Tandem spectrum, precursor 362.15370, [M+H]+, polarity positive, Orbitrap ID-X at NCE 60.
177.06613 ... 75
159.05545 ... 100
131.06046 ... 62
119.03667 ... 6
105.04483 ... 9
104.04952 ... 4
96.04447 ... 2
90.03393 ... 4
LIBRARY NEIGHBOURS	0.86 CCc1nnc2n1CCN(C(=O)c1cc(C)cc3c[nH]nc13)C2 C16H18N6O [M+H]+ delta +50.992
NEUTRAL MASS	361.1460
CANDIDATE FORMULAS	C10H25ClFN7O2S (+0.3 ppm), C18H23N3O3S (+1.1 ppm), C16H28NO4PS (-3.4 ppm), C12H24N7O2PS (+4.0 ppm); 38 CHNOPSFCl formulas within 5 ppm
FORMULA	C18H23N3O3S
FRAGMENTS	159.05545 C9H7N2O+, 131.06046 C8H7N2+
SMILES	Cc1nc(C(=O)N2CCS(=O)(=O)C3(CCCCC3)C2)c2ccccn12
